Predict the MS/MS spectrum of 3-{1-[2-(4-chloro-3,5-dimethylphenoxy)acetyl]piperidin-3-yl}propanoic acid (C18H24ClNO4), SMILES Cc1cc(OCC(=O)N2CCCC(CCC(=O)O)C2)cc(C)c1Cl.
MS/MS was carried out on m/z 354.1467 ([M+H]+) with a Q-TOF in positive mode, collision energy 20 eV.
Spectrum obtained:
<pre>
140.108 (19) "C8H14NO+"
169.042 (19) "C9H10ClO+"
170.118 (2) "C9H16NO2+"
308.142 (100) "C17H23ClNO2+"
336.136 (6) "C18H23ClNO3+"
354.147 (90) "C18H25ClNO4+"
</pre>
Collision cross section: 186.6
